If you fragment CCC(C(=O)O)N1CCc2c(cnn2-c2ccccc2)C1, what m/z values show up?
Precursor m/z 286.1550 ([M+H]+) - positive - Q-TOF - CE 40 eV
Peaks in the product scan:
30-100%: 70.066 88.077 116.071 144.081 154.066 156.070 171.092
5-30%: 118.066 127.055 128.050 130.066 142.066 143.072 169.077 170.084 183.092 185.108
Collision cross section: 171.1
